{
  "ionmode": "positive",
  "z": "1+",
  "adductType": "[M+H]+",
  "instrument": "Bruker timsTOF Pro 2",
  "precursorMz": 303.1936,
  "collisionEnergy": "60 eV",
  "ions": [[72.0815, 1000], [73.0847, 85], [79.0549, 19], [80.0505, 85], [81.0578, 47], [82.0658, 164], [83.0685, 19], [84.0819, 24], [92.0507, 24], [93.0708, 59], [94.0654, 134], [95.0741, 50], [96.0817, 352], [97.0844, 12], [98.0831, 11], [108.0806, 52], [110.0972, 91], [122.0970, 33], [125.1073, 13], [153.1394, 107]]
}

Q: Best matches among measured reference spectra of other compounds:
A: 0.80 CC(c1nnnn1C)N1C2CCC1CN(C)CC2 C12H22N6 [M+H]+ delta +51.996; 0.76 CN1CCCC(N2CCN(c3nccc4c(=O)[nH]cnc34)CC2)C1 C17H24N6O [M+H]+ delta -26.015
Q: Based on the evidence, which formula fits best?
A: C15H22N6O
Q: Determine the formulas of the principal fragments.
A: 96.0817 C6H10N+; 82.0658 C5H8N+; 72.0815 C4H10N+
Q: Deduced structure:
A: CN1CCC2CCC(C1)N2Cc1nnc2c(=O)n(C)ccn12
